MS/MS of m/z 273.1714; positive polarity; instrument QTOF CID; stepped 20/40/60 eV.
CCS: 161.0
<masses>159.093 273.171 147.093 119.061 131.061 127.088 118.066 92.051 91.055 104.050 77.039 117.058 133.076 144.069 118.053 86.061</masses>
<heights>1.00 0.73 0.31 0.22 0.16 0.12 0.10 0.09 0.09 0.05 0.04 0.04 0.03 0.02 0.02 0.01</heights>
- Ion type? [M+H]+
- Assigned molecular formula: C15H20N4O
- Proposed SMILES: CCn1c(CN2CC(NC(C)=O)C2)nc2ccccc21
